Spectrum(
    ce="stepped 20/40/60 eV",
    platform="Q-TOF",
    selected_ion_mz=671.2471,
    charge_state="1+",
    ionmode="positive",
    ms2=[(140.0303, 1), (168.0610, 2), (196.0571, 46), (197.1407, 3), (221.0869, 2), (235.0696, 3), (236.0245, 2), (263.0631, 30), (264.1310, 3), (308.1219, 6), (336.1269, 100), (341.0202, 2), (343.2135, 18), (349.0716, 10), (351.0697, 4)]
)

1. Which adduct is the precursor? [2M+H]+
2. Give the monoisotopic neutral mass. 335.1194
3. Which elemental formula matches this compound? C15H15F2N5O2
4. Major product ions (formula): 336.1269 C15H16F2N5O2+; 196.0571 C10H8F2NO+
5. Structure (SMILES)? CN(C)C(=O)c1cn(C2CCN(c3c(F)cccc3F)C2=O)nn1
